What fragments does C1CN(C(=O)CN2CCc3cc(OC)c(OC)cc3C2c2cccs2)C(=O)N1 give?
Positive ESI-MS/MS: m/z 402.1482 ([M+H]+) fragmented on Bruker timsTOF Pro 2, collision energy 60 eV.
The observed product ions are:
Tall [30-100%]: 97.011 [C5H5S+] / 99.056 [C4H7N2O+] / 127.051 [C5H7N2O2+] / 176.071 [C10H10NO2+]
Medium [5-30%]: 87.055 [C3H7N2O+] / 148.076 [C9H10NO+] / 160.076 [C10H10NO+] / 190.087 [C11H12NO2+]
Collision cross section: 196.1
